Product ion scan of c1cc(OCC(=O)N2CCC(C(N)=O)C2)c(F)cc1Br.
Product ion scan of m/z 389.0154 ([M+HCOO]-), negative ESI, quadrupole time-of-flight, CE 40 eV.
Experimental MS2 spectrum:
peakList <- data.frame(mz = c(113.0708, 188.9354, 228.9327),
  intensity = c(13, 100, 17))
CCS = 178.7
